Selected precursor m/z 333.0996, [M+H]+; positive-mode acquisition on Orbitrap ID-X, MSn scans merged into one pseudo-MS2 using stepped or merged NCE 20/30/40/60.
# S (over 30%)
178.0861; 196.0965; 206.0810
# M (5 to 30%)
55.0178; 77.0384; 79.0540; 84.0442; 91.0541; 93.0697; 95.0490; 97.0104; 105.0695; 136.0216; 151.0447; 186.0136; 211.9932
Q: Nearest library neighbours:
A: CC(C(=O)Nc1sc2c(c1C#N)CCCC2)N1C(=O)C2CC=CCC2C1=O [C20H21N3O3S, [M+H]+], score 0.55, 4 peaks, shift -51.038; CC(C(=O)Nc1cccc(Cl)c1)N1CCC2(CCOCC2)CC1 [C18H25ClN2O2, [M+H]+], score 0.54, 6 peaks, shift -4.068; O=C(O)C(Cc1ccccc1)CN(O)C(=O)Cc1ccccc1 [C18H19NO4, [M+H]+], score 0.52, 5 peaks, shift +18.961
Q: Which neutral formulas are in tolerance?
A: C12H18Cl2N6O (+1.2 ppm), C17H17ClN2O3 (-1.3 ppm), C16H9FN8 (-3.3 ppm), C17H20Cl2F2 (+3.9 ppm); 39 CHNOPSFCl formulas within 5 ppm
Q: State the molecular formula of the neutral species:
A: C17H17ClN2O3
Q: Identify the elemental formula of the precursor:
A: C17H18ClN2O3+
Q: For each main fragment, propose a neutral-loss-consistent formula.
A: 206.0810 C11H12NO3+, 178.0861 C10H12NO2+, 95.0490 C6H7O+, 93.0697 C7H9+, 91.0541 C7H7+, 84.0442 C4H6NO+, 79.0540 C6H7+, 55.0178 C3H3O+
Q: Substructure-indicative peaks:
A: 77.0384 = phenyl
Q: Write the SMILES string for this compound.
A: O=C(CN1C(=O)C2C3CCC(C3)C2C1=O)Nc1cccc(Cl)c1
Q: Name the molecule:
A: N-(3-chlorophenyl)-2-(1,3-dioxooctahydro-2H-4,7-methanoisoindol-2-yl)acetamide
